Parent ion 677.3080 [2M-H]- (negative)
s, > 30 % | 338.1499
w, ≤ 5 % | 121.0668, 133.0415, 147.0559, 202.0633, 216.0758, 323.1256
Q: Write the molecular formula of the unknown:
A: C19H21N3O3
Q: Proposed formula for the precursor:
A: C38H41N6O6-
Q: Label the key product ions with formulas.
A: 338.1499 C19H20N3O3-
Q: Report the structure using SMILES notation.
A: COc1ccc(CCC(C)NC(=O)c2ccc3[nH]c(=O)[nH]c3c2)cc1
Q: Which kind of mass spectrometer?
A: Bruker timsTOF Pro 2
Q: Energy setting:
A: 60 eV
Q: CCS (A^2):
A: 255.2
